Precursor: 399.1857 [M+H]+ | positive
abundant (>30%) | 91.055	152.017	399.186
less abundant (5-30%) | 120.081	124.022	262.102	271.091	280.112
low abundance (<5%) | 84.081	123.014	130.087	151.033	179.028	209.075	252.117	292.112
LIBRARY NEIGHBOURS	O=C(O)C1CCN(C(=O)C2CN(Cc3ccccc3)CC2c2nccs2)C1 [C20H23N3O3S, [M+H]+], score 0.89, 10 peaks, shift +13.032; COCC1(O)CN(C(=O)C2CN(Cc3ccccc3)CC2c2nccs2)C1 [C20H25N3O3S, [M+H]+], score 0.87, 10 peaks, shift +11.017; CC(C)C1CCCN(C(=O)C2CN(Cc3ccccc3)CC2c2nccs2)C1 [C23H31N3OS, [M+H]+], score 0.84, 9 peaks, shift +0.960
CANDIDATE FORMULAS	C22H32Cl2O2 (+1.2 ppm), C21H26N4O2S (+2.0 ppm), C20H31Cl2F3 (+7.4 ppm), C21H29F2O3P (-9.6 ppm); 102 CHNOPSFCl formulas within 10 ppm
FORMULA	C21H26N4O2S
RDBE	11
SMILES	CC1C(=O)NCCCN1C(=O)C1CN(Cc2ccccc2)CC1c1nccs1
INSTRUMENT	Bruker timsTOF Pro 2
COLLISION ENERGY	stepped 20/40/60 eV
CCS	193.5
